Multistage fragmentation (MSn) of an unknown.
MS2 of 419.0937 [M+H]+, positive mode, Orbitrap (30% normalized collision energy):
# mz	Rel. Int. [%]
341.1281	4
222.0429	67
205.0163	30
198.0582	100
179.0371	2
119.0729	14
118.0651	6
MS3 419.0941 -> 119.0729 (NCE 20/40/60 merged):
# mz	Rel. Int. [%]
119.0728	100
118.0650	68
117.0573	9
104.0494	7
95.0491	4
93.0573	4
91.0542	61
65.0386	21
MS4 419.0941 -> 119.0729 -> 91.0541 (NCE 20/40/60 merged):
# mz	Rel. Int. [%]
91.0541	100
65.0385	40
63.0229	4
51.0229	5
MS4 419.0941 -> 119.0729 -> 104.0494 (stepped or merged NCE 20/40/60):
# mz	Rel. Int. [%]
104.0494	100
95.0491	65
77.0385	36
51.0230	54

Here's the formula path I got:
C19H20ClN4O3S+ -(C11H11ClN3O3S)-> C8H9N+ -(CH2N)-> C7H7+
C19H20ClN4O3S+ -(C11H11ClN3O3S)-> C8H9N+ -(CH3)-> C7H6N+
Deduce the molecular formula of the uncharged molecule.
C19H19ClN4O3S
Give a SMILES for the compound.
CC(NC(=O)c1cn[nH]c1-c1ccc(Cl)cc1)c1cccc(NS(C)(=O)=O)c1
